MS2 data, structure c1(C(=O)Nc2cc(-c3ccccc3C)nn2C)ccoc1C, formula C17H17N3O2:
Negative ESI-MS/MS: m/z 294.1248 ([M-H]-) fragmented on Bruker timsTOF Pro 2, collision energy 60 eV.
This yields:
[
81.034(13%)
116.050(2%)
140.050(5%)
142.067(7%)
167.062(4%)
171.080(100%)
182.073(16%)
184.088(41%)
186.104(9%)
198.067(2%)
208.089(3%)
]
Collision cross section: 176.1
